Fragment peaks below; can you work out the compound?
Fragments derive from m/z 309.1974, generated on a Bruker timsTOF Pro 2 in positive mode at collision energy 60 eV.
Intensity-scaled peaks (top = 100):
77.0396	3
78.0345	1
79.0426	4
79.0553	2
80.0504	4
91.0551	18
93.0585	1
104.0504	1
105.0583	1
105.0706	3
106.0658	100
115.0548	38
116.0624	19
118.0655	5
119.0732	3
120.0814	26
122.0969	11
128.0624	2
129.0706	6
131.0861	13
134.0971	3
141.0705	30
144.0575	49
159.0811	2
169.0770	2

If [M+H]+ is correct, the neutral compound is 309.1974 - 1.0073 = 308.1901 Da.
There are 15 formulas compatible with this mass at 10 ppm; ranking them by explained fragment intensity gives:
C20H24N2O +4.1 ppm, 98%
C17H25FN2O2 +0.4 ppm, 91%
C17H28N2OS -6.8 ppm, 89%
C13H21FN8 +9.1 ppm, 83%
Of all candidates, C20H24N2O explains the product ions best (+4.1 ppm, RDBE 10).
Fragment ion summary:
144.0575 C10H8O+, loss of C10H17N2
141.0705 C11H9+, loss of C9H16N2O
120.0814 C8H10N+, loss of C12H15NO
116.0624 C9H8+, loss of C11H17N2O
115.0548 C9H7+, loss of C11H18N2O
106.0658 C7H8N+, loss of C13H17NO
91.0551 C7H7+, loss of C13H18N2O; benzyl/tropylium
Give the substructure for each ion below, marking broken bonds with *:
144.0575 *C(=O)C1CC1c1ccccc1*
120.0814 *C(C)(C)c1ccncc1
116.0624 *c1ccccc1C1CC1*
115.0548 *c1ccccc1C1CC1*
Hit: N-[2-methyl-2-(pyridin-4-yl)propyl]-2-(2-methylphenyl)cyclopropane-1-carboxamide, C20H24N2O, Cc1ccccc1C1CC1C(=O)NCC(C)(C)c1ccncc1
